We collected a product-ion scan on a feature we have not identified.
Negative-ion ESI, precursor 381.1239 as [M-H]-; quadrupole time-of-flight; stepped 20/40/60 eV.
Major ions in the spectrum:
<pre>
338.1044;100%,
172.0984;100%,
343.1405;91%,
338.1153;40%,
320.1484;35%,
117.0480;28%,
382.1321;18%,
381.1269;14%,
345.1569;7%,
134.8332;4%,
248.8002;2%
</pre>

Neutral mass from [M-H]-: 381.1239 + 1.0073 = 382.1312 Da.
Of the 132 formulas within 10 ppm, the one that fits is C19H19ClN6O (+0.8 ppm, RDBE 13).
Annotated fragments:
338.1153 C18H17ClN5-, loss of isocyanic acid (CHNO)
320.1484 C18H18N5O-, loss of CClN
172.0984 C11H12N2-, loss of C8H6ClN4O
Record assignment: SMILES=c1cc(C2CNCC2C(=O)NCc2nnnn2-c2ccccc2)ccc1Cl; formula=C19H19ClN6O
